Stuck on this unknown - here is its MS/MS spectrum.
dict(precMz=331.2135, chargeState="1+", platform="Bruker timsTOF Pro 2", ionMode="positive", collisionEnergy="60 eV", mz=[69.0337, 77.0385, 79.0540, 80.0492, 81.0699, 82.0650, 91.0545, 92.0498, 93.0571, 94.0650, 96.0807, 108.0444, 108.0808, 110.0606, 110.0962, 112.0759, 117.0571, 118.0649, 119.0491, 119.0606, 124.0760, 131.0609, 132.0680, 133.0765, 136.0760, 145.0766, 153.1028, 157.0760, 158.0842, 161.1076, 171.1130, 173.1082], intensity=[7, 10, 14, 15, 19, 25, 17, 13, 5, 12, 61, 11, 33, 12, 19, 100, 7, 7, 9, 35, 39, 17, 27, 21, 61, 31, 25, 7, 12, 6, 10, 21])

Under [M+H]+, neutral M equals 331.2135 - 1.0073 = 330.2062 Da.
The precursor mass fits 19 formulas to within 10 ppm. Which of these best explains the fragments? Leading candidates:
C18H26N4O2 +2.0 ppm, 100%
C11H23FN10O +6.6 ppm, 92%
C13H24F2N8 -9.0 ppm, 80%
Note: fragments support C18H26N4O2 best. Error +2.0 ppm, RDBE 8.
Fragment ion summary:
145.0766 C9H9N2+, loss of C9H18N2O2
136.0760 C8H10NO+, loss of C10H17N3O
124.0760 C7H10NO+, loss of C11H17N3O
119.0606 C7H7N2+, loss of C11H20N2O2
112.0759 C6H10NO+, loss of C12H17N3O
108.0808 C7H10N+, loss of C11H17N3O2
96.0807 C6H10N+, loss of C12H17N3O2
Substructure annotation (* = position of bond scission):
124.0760 *CN1CCCC(O)(C*)C1
119.0606 *c1nc2ccccc2n1*
What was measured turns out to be CCCn1c(CN2CCCC(O)(CC(N)=O)C2)nc2ccccc21, i.e. C18H26N4O2.
A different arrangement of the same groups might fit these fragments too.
